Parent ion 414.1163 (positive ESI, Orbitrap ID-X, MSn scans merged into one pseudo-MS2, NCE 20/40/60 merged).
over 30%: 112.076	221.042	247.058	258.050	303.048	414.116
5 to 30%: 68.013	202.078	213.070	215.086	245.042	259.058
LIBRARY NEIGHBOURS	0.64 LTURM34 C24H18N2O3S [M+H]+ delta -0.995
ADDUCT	[M+H]+
FORMULA	C25H19NO3S
CLASS	Dibenzothiophenes
SMILES	O=c1cc(N2CCOCC2)oc2c(-c3cccc4c3sc3ccccc34)cccc12
